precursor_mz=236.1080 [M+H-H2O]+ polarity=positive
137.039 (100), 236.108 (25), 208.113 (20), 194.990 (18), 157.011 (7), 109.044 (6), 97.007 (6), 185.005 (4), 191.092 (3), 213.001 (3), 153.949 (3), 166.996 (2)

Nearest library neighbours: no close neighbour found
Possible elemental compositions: C10H21Cl2N3 (+0.1 ppm), C13H16FNO3 (-0.5 ppm), C8H17ClFN5O (+2.9 ppm), C6H16FN7OS (-3.2 ppm); 8 CHNOPSFCl formulas within 5 ppm
What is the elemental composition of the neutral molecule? C13H16FNO3
Write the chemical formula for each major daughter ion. 208.113 C12H15FNO+, 137.039 C8H6FO+, 109.044 C7H6F+, 97.007 C8H+
Neutral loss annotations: CO (carbon monoxide) to 208.113
Notes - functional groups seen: carboxylic acid; amide; benzene ring; aryl fluoride
Structure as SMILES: Cc1cc(F)ccc1C(=O)NCC(C)(C)C(=O)O
Which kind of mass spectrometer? Orbitrap ID-X
CE: NCE 15/20/60 merged
